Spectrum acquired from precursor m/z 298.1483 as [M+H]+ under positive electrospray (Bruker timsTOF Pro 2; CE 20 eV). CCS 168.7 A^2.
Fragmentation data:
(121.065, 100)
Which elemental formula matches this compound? C15H23NO3S
SMILES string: COc1ccc(CNC2CCCCC2S(C)(=O)=O)cc1
